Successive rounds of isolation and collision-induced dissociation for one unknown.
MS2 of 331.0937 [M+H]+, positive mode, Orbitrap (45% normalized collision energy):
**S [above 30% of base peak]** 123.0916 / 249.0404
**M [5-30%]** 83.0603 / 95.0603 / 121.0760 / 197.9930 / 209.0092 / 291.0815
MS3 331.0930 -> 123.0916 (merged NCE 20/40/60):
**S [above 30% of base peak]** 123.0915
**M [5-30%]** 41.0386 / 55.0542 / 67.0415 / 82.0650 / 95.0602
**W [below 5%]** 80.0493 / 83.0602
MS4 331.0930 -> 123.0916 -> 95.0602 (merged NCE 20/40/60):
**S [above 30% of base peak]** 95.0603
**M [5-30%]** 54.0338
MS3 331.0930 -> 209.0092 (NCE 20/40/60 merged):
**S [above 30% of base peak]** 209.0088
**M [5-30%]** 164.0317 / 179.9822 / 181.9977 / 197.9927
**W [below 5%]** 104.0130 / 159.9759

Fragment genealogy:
C14H15ClF3N4+ -(C7H4ClF3N2)-> C7H11N2+ -(C2H4)-> C5H7N2+
C14H15ClF3N4+ -(C7H10N2)-> C7H5ClF3N2+
Molecular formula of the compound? C14H14ClF3N4
Putative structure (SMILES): Cc1nccn1CC1CN(c2ncc(C(F)(F)F)cc2Cl)C1
